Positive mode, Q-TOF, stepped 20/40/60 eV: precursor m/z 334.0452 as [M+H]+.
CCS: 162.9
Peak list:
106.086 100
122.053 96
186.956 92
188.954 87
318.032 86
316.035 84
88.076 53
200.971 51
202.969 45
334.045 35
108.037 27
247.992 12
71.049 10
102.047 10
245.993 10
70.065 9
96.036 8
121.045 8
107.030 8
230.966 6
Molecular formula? C13H17BrFNO3. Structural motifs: amide, alcohol, benzene ring, aryl fluoride, aryl bromide. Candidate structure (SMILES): CC(CO)(CO)NC(=O)CCc1ccc(Br)cc1F. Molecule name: 3-(4-bromo-2-fluorophenyl)-N-(1,3-dihydroxy-2-methylpropan-2-yl)propanamide.
